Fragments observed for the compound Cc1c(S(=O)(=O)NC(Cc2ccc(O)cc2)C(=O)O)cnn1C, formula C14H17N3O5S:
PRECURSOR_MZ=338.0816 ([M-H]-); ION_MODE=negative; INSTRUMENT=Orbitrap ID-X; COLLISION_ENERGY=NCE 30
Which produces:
<peaks>
95.062   2
119.051   7
159.024   100
163.040   5
174.035   7
338.082   5
</peaks>
